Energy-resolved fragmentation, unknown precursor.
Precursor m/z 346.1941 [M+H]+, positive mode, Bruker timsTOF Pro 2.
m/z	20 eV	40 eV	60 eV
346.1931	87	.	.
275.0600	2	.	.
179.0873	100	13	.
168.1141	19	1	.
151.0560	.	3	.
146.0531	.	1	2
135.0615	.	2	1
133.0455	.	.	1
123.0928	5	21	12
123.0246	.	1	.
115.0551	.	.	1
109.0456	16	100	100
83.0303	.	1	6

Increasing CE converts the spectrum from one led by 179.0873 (C11H12FO+) to one led by 109.0456 (C7H6F+).
1. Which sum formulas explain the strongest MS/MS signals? 179.0873 C11H12FO+; 109.0456 C7H6F+
2. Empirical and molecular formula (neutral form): C19H24FN3O2
3. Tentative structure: Cc1cc(C)n(C(C)C(=O)NC(c2ccc(F)cc2)C2CCCO2)n1
